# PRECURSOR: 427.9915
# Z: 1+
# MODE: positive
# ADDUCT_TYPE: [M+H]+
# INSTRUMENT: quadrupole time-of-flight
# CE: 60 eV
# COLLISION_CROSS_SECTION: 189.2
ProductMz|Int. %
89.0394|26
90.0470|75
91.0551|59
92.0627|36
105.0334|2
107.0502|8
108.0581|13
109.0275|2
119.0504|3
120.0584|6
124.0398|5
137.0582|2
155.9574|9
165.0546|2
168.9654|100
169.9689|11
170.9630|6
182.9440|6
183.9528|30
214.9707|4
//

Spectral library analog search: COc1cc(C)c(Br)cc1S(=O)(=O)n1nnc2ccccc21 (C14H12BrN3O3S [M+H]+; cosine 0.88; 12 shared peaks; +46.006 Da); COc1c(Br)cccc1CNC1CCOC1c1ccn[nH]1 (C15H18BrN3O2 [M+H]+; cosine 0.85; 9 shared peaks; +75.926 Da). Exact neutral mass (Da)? 426.9838. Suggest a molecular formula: C15H14BrN3O5S. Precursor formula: C15H15BrN3O5S+. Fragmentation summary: 168.9654 C7H6Br+; 91.0551 C7H7+; 90.0470 C7H6+. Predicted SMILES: COc1cc(C)c(Br)cc1S(=O)(=O)Nc1nnc(-c2ccoc2C)o1.
